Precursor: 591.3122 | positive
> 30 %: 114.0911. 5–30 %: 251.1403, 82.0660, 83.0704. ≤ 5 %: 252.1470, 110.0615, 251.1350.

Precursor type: [2M+H]+
Suggest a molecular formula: C14H21N3O4
Peak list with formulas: 251.1403 C13H19N2O3+; 114.0911 C6H12NO+; 110.0615 C6H8NO+; 82.0660 C5H8N+
Substructures: amide, methoxy, pyrrolidine
SMILES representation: COCC1(C(N)=O)CCCN1C(=O)Cc1c(C)noc1C
Instrument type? Bruker timsTOF Pro 2
Energy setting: 60 eV
